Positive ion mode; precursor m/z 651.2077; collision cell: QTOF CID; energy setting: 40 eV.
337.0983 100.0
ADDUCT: [2M+Na]+
NEUTRAL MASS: 314.1089
FORMULA: C17H18N2O2S
PRECURSOR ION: C34H36N4NaO4S2+
